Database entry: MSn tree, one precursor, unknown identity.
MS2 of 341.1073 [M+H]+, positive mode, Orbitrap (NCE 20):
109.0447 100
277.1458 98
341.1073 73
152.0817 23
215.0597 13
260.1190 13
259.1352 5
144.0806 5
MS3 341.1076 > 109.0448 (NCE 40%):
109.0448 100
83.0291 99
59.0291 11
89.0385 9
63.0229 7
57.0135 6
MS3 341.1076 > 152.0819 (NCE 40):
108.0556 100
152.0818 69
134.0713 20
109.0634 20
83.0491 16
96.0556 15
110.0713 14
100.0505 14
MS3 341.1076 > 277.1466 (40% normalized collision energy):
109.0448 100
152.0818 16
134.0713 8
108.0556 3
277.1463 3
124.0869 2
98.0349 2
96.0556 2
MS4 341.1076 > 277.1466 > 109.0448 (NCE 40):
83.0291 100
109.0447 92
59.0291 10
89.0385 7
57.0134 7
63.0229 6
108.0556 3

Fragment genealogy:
C14H18FN4O3S+ -(C7H12N4O3S)-> C7H6F+
C14H18FN4O3S+ -(C7H8FNO2S)-> C7H10N3O+
Question: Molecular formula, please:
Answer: C14H17FN4O3S
Question: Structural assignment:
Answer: O=S(=O)(Cc1ccccc1F)NCC1CCC(c2ncn[nH]2)O1
